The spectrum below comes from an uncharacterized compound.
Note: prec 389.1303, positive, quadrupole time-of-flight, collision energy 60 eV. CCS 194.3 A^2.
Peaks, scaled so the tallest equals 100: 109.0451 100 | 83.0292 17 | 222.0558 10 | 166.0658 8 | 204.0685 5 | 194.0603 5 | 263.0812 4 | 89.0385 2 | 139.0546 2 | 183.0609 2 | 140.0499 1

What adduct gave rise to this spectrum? [M+H]+
Theoretical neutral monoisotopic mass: 388.1223
Give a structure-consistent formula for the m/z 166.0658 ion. C9H9FNO+
Give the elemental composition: C23H17FN2O3
Predicted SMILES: CN(Cc1cccc(F)c1)C(=O)c1cccc(N2C(=O)c3ccccc3C2=O)c1
